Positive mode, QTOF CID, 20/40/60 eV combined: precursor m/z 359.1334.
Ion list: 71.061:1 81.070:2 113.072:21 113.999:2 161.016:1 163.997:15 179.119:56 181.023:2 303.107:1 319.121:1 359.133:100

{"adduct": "[M+H]+", "formula": "C15H17F3N4O3", "smiles": "CCc1nnc(CC2CCC(NC(=O)c3ncoc3C(F)(F)F)C2)o1"}
